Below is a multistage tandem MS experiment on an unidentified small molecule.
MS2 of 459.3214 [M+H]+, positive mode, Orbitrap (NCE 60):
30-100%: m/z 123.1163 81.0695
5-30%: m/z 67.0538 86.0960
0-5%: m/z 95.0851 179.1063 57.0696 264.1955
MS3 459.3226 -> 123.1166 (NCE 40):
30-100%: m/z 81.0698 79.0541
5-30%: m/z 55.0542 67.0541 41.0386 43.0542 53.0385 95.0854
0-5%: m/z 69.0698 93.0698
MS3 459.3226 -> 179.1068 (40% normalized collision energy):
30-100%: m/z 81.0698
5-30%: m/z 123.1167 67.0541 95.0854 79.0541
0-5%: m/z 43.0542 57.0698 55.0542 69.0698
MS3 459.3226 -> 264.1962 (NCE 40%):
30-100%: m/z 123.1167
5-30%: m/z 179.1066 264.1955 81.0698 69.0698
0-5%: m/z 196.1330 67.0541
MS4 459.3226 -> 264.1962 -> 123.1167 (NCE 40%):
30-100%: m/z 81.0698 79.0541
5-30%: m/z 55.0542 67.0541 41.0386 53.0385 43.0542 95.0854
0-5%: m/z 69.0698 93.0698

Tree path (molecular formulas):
C27H43N2O4+ -(C18H28N2O4)-> C9H15+
C27H43N2O4+ -(C16H28N2O2)-> C11H15O2+
C27H43N2O4+ -(C11H17NO2)-> C16H26NO2+ -(C7H11NO2)-> C9H15+
1. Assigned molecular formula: C27H42N2O4
2. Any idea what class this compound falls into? Prenol lipids / Monoterpenoids
3. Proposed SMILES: CC12CCC(C(=O)NCCCCCNC(=O)C34CCC(C)(C(=O)C3)C4(C)C)(CC1=O)C2(C)C
